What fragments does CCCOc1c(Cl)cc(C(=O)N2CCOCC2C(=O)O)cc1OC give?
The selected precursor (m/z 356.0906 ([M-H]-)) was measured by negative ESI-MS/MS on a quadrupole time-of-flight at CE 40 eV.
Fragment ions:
141.0111	31
141.9825	504
155.9989	54
157.0059	999
199.0529	37
224.0124	40
243.0426	417
254.0224	37
